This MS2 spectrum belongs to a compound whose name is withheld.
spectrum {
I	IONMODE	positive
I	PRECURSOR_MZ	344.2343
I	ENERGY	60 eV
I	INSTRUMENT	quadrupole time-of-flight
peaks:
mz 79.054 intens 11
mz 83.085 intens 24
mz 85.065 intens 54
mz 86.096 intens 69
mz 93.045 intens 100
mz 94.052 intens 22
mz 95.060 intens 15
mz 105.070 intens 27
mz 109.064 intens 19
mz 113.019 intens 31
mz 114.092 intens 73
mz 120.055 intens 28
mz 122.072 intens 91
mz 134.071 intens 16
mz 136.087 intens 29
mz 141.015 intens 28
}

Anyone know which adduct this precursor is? [M+H]+. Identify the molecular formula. C20H29N3O2. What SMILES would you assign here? C1C(N(CC)Cc2nc(Cc3ccccc3C)no2)CCOC1(C)C.
